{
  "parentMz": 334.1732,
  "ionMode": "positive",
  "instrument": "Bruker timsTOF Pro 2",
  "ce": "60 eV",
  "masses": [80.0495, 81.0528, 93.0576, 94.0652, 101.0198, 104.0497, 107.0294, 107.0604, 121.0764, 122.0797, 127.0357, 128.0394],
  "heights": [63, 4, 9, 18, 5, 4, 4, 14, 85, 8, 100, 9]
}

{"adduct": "[M+H]+", "formula": "C18H21F2N3O", "fragments": "127.0357 C7H5F2+; 121.0764 C7H9N2+; 107.0604 C6H7N2+; 94.0652 C6H8N+; 80.0495 C5H6N+", "rdbe": "9", "smiles": "CC(C)C(NC(=O)N(C)Cc1ccncc1)c1ccc(F)cc1F"}
